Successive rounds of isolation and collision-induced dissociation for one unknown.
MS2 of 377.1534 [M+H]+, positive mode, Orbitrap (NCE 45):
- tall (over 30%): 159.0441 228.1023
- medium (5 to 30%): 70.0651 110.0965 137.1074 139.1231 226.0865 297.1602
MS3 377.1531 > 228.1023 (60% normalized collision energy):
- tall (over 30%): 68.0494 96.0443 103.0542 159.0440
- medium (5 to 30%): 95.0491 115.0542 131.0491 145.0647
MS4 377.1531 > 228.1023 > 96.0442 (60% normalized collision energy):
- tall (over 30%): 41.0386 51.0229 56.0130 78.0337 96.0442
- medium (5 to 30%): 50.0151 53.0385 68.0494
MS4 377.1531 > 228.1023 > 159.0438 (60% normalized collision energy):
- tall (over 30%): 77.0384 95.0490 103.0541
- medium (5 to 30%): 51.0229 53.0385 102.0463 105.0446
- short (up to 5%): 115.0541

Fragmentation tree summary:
C19H25N2O4S+ -(C5H11NO2S)-> C14H14NO2+ -(C9H8O)-> C5H6NO+
C19H25N2O4S+ -(C5H11NO2S)-> C14H14NO2+ -(C4H7N)-> C10H7O2+
1. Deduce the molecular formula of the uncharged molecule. C19H24N2O4S
2. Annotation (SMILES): CS(=O)(=O)Cc1c(C(=O)N2CCC(N3CCCC3)C2)oc2ccccc12
3. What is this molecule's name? 1'-[3-(methanesulfonylmethyl)-1-benzofuran-2-carbonyl]-1,3'-bipyrrolidine
